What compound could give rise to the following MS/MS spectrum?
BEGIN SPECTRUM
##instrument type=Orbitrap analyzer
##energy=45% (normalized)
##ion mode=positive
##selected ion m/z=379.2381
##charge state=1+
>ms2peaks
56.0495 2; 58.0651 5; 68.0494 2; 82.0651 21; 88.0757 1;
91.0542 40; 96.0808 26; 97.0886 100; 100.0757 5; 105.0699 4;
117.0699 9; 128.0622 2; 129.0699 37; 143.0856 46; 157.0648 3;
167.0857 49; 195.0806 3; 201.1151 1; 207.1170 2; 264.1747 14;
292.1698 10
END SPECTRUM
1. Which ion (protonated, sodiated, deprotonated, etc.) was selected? [M+H]+
2. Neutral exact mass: 378.2307
3. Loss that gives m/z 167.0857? C11H20N2O2
4. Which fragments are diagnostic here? 100.0757 = methylene-morpholinium
5. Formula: C24H30N2O2
6. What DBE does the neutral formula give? 11
7. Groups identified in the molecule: lactam; tertiary amine; benzene ring; morpholine
8. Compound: doxapram
9. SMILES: CCN1CC(CCN2CCOCC2)C(c2ccccc2)(c2ccccc2)C1=O
